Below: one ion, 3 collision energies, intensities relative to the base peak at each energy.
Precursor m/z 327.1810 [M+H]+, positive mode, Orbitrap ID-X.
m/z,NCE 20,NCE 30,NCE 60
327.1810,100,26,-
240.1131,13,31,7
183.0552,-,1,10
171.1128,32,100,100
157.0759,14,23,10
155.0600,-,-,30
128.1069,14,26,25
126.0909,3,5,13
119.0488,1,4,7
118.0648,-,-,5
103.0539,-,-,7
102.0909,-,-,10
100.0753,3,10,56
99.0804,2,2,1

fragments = 240.1131 C14H14N3O+, 157.0759 C10H9N2+, 155.0600 C10H7N2+, 128.1069 C7H14NO+, 126.0909 C7H12NO+, 100.0753 C5H10NO+
formula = C18H22N4O2
smiles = Cc1ccc(-c2nc(C#N)c(NCCCN3CCOCC3)o2)cc1
name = 2-(4-methylphenyl)-5-{[3-(4-morpholinyl)propyl]amino}-1,3-oxazole-4-carbonitrile
